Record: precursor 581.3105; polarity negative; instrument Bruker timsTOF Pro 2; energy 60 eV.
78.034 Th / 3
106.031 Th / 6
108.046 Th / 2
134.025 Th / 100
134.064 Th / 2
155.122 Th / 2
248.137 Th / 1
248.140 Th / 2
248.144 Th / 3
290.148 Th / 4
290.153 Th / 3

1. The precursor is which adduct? [2M-H]-
2. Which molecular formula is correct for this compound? C15H21N3O3
3. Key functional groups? amide, pyridine, piperidine
4. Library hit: N-({1-[2-(5-hydroxypyridin-2-yl)acetyl]piperidin-2-yl}methyl)acetamide
5. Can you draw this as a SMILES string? C1(CNC(C)=O)CCCCN1C(=O)Cc1ccc(O)cn1
